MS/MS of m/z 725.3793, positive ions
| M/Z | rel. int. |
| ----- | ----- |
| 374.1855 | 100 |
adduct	[2M+Na]+
neutral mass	351.1947
formula	C21H25N3O2
precursor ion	C42H50N6NaO4+
rdbe	11
instrument	Bruker timsTOF Pro 2
collision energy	40 eV
ccs	267.1
